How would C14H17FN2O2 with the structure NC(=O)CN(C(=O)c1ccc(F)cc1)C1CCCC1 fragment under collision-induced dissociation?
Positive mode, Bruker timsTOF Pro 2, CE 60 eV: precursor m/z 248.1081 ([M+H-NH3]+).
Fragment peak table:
74.016 : 11, 75.024 : 18, 95.030 : 100, 123.027 : 28
